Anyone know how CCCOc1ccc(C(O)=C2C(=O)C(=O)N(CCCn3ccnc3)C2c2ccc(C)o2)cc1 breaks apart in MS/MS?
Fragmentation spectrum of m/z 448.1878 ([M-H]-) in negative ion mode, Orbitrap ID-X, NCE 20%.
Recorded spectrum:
448.185   100 / 269.116   16
